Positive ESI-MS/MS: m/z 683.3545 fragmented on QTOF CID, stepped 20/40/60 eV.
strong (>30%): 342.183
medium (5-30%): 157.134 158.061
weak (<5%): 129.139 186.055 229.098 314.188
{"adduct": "[2M+H]+", "formula": "C19H23N3O3", "fragments": "342.183 C19H24N3O3+; 158.061 C10H8NO+; 157.134 C8H17N2O+", "rdbe": "10", "smiles": "c1(CC(=O)N2CCNC(=O)C2CC(C)C)cc2ccccc2c(=O)[nH]1"}
